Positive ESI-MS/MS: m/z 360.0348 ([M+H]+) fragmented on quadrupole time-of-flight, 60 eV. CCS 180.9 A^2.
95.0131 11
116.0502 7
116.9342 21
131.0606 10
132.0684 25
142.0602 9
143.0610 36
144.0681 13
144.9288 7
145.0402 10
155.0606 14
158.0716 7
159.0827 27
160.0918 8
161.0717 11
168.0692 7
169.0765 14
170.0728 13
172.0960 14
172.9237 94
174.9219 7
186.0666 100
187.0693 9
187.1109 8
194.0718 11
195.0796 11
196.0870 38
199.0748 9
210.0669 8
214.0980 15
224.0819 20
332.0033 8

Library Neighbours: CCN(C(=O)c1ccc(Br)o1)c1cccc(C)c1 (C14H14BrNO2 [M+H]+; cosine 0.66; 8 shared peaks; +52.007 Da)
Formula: C16H14BrN3O2
Fragments: 196.0870 C12H10N3+; 186.0666 C10H8N3O+; 172.9237 C5H2BrO2+; 143.0610 C9H7N2+; 116.9342 C3H2Br+
Smiles: CCn1ccnc1-c1cccc(NC(=O)c2ccc(Br)o2)c1
